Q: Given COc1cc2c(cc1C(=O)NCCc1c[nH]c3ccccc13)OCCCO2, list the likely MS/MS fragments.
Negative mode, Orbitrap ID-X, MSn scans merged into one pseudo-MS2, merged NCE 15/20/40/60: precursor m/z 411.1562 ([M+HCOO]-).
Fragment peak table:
pic 41.9983 / 0.48 (CNO-)
pic 44.9977 / 0.45
pic 102.0343 / 0.02 (C7H4N-)
pic 108.0215 / 0.02 (C6H4O2-)
pic 158.0973 / 0.03
pic 194.0455 / 0.04 (C9H8NO4-)
pic 202.0867 / 0.40 (C12H12NO2-)
pic 222.0769 / 0.03 (C11H12NO4-)
pic 309.0877 / 0.06 (C17H13N2O4-)
pic 324.1112 / 0.06 (C18H16N2O4-)
pic 365.1500 / 1.00 (C21H21N2O4-)
